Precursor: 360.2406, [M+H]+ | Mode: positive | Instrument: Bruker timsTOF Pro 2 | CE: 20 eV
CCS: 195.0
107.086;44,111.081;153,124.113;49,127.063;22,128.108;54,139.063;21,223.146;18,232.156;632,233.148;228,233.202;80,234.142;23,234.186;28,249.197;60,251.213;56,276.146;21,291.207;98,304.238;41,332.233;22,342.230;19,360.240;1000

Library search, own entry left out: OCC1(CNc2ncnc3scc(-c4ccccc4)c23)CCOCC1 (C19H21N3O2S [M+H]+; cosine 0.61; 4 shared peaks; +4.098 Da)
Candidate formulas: C18H34ClN3O2 (-1.8 ppm), C19H29N5O2 (+3.3 ppm), C24H29N3 (-7.9 ppm); 18 CHNOPSFCl formulas within 10 ppm
Empirical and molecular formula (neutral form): C19H29N5O2
What's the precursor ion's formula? C19H30N5O2+
Main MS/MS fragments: 233.202 C15H25N2+; 232.156 C12H18N5+; 111.081 C7H11O+
Deduced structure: CC(C)C1(C(=O)NCC2CC3(CCC3)CN2C(=O)c2cn(C)nn2)CC1
